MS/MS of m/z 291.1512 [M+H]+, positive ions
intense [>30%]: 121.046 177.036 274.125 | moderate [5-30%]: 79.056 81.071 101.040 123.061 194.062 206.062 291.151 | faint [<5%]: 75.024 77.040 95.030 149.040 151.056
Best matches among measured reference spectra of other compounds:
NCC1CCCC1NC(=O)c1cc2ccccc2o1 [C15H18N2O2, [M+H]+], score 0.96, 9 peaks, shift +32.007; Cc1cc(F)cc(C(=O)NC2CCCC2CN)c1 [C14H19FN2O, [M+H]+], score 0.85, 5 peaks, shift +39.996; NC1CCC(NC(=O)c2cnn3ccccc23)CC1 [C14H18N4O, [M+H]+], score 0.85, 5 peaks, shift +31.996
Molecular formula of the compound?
C16H19FN2O2
Note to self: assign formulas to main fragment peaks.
274.125 C16H17FNO2+; 177.036 C10H6FO2+; 121.046 C8H6F+
Report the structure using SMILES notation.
Cc1ccc(F)c2oc(C(=O)NC3(CN)CCCC3)cc12
Instrument:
Bruker timsTOF Pro 2
Collision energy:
stepped 20/40/60 eV
Collision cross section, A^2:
174.5
